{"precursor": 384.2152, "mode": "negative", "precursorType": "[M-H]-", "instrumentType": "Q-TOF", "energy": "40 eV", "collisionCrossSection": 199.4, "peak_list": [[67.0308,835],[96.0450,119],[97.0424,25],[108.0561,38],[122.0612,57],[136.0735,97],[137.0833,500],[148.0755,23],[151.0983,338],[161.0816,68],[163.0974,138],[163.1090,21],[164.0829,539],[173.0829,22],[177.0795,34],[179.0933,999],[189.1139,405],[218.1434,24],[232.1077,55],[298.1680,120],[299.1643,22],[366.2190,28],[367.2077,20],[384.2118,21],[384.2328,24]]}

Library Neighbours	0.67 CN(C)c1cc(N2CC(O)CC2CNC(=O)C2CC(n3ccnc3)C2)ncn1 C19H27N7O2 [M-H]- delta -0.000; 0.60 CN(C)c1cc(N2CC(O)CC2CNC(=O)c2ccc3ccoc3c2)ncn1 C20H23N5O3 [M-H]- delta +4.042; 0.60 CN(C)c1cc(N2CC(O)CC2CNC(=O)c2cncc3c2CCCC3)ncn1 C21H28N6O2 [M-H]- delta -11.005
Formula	C19H27N7O2
Fragments	179.0933 C8H11N4O-; 164.0829 C8H10N3O-; 67.0308 C3H3N2-
Groups	amide; alcohol; pyrrolidine; pyrazole; pyrimidine
Smiles	CN(C)c1cc(N2CC(O)CC2CNC(=O)C2CC(n3cccn3)C2)ncn1
